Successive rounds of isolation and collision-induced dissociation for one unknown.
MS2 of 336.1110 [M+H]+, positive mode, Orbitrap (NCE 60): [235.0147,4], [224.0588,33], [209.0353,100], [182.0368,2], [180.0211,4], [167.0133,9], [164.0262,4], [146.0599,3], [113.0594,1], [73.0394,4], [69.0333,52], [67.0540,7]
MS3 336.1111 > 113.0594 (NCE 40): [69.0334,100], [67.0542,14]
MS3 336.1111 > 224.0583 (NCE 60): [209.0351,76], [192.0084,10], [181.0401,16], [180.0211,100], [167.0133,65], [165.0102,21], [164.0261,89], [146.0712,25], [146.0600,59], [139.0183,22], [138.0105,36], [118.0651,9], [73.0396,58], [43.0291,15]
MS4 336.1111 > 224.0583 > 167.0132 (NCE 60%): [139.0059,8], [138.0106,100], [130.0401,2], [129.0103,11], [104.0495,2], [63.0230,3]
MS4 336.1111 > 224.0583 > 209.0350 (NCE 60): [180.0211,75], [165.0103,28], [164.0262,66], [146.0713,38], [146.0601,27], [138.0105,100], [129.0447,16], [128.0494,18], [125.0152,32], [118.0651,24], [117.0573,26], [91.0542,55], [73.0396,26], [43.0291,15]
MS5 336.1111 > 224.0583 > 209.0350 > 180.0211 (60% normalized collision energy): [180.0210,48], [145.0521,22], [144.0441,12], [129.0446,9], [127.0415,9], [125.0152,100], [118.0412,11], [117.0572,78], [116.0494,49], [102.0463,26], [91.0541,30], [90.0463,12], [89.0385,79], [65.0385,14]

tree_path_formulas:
C16H19ClN3O3+ -(C10H10ClN3O)-> C6H9O2+
C16H19ClN3O3+ -(C6H8O2)-> C10H11ClN3O+ -(CH3)-> C9H8ClN3O+ -(HN2)-> C9H7ClNO+
Question: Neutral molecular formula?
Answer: C16H18ClN3O3
Question: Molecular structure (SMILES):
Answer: COc1ccc(Cl)cc1-c1cc(NC(=O)CC2CCOC2)n[nH]1
